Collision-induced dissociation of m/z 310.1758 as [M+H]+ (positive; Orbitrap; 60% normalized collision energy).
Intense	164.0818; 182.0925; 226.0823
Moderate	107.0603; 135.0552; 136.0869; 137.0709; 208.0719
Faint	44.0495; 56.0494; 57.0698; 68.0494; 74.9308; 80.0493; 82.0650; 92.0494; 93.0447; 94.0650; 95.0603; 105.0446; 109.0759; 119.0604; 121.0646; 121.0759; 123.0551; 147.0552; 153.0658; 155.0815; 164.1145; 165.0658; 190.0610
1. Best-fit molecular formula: C15H23N3O4
2. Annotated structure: CCOC(=O)c1nn(C)c2c1CN(C(=O)OC(C)(C)C)CC2
